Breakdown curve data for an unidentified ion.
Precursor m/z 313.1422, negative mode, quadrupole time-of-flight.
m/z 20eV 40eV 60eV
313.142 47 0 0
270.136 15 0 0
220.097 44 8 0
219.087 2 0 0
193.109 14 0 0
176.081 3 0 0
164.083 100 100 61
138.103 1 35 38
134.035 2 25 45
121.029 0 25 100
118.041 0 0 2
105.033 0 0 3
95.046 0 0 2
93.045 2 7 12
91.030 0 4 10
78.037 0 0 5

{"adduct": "[M-H]-", "fragments": "164.083 C8H10N3O-; 138.103 C7H12N3-; 134.035 C6H4N3O-; 93.045 C5H5N2-", "formula": "C15H18N6O2", "smiles": "CCCCc1cc(NC(=O)Cn2nc3ccccn3c2=O)[nH]n1"}
